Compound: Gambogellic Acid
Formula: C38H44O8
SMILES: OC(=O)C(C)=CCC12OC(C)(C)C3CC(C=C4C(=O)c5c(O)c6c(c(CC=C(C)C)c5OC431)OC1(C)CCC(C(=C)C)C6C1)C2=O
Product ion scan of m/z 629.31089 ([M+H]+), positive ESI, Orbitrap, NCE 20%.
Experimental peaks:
487.17457	261	C29H27O7+
527.24170	188	C33H35O6+
530.26575	54	C33H38O6+
545.25286	308	C33H37O7+
561.24768	83	C33H37O8+
573.24822	999	C34H37O8+
601.31476	71	C37H45O7+
629.31054	122	C38H45O8+
